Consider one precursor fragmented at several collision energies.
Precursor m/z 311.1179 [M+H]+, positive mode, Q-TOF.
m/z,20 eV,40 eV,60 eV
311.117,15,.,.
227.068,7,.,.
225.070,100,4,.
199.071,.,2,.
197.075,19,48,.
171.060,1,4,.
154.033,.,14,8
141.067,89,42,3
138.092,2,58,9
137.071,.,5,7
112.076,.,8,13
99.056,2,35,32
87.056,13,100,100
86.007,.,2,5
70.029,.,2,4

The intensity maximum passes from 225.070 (C10H13N2O2S+) at low energy to 87.056 (C3H7N2O+) at high energy.
- Determine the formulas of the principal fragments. 225.070 C10H13N2O2S+; 197.075 C9H13N2OS+; 154.033 C7H8NOS+; 141.067 C6H9N2O2+; 99.056 C4H7N2O+; 87.056 C3H7N2O+
- Elemental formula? C13H18N4O3S
- Structure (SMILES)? CCCc1cc(O)nc(SC(C)C(=O)N2CCNC2=O)n1
- Give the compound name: 1-{2-[(4-hydroxy-6-propylpyrimidin-2-yl)sulfanyl]propanoyl}imidazolidin-2-one
